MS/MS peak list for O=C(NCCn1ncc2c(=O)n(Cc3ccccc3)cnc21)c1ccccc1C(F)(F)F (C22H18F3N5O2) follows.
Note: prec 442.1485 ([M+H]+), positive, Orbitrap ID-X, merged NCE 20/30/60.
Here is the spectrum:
strong (>30%): 91.0539 130.0284 150.0347 173.0208 216.0633 442.1481
medium (5-30%): 145.0256 196.0568 227.0930 253.1086
weak (<5%): 424.1386
